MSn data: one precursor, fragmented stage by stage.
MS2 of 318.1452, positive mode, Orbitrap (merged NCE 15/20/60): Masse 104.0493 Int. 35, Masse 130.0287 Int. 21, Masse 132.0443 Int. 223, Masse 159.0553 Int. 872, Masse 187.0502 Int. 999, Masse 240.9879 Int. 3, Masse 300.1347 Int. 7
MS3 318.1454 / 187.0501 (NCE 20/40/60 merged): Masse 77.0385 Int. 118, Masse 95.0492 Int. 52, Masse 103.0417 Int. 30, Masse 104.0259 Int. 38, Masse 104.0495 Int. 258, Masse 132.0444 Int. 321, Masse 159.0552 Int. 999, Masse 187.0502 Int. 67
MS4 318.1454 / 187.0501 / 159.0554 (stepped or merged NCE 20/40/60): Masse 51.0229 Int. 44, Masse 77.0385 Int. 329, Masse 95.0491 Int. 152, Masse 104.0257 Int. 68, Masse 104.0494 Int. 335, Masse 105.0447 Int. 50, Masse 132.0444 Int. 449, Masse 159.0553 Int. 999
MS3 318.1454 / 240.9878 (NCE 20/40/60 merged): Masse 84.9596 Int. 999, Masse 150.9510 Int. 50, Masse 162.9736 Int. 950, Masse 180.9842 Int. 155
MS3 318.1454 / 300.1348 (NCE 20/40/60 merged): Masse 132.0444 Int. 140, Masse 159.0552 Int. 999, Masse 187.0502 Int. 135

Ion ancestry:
C16H20N3O4+, minus C6H13NO2 gives C10H7N2O2+, minus CO gives C9H7N2O+
C16H20N3O4+, minus H2O gives C16H18N3O3+
Q: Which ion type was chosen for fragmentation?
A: [M+H]+
Q: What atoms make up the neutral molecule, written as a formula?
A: C16H19N3O4
Q: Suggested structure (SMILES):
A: c1cccc2cnn(CC(=O)NC(CC(C)C)C(=O)O)c(=O)c12
